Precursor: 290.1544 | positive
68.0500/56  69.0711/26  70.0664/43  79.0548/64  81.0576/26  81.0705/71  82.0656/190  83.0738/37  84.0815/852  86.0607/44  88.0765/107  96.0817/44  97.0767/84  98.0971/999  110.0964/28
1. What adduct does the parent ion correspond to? [M+H]+
2. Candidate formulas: C7H18F3N7O2 (-1.0 ppm), C9H22ClF2N5O (-3.4 ppm), C12H23N3O3S (+3.8 ppm), C10H20FN7S (-4.7 ppm), C12H23F4NS (-5.6 ppm); 19 CHNOPSFCl formulas within 10 ppm
3. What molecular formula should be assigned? C12H23N3O3S
4. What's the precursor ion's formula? C12H24N3O3S+
5. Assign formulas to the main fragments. 98.0971 C6H12N+, 97.0767 C5H9N2+, 88.0765 C4H10NO+, 84.0815 C5H10N+, 82.0656 C5H8N+, 81.0705 C6H9+, 79.0548 C6H7+, 68.0500 C4H6N+
6. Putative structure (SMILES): COCCN(CCC#N)S(=O)(=O)N1CCCC(C)C1
7. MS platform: Bruker timsTOF Pro 2
8. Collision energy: 60 eV
9. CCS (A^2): 157.5
